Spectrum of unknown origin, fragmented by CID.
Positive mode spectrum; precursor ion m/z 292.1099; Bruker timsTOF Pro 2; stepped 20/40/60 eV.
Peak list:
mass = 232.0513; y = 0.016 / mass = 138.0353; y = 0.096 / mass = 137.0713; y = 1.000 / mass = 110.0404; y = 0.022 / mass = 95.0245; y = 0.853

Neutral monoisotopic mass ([M+H]+): 292.1099 - 1.0073 = 291.1026 Da
36 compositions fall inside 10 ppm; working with C14H14FN3O3 (+2.4 ppm; RDBE 9).
Product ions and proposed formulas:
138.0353 C7H5FNO+, loss of C7H10N2O2
137.0713 C7H9N2O+, loss of C7H6FNO2
95.0245 C4H3N2O+, loss of C10H12FNO2
Verdict: CC(C)n1ccc(C(=O)Nc2cc(C(=O)O)ccc2F)n1 (formula C14H14FN3O3).
